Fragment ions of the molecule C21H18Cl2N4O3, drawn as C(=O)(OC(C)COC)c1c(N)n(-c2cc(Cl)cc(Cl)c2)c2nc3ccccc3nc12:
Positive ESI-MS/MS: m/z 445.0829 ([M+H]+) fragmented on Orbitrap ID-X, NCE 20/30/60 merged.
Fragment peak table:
(373.025 100) (C17H11Cl2N4O2+)
(355.015 32) (C17H9Cl2N4O+)
(445.083 31) (C21H19Cl2N4O3+)
(257.082 10)
(292.051 10)
(320.046 4)
(156.055 3)
(73.065 3) (C4H9O+)
(291.043 2) (C16H8ClN4+)
